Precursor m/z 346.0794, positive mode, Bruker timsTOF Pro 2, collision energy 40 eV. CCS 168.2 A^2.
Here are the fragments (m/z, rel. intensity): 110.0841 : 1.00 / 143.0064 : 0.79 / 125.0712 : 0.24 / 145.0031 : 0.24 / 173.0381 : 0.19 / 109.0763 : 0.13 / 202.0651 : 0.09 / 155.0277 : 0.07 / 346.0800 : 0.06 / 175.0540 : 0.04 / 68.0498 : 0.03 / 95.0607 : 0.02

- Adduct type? [M+H]+
- Exact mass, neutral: 345.0714
- Note: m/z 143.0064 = C7H5ClF+
- Going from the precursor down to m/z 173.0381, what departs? C8H9ClFN
- Assigned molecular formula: C14H17ClFN3O2S
- Proposed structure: Cc1nn(C)c(C)c1S(=O)(=O)N(C)Cc1ccc(F)cc1Cl
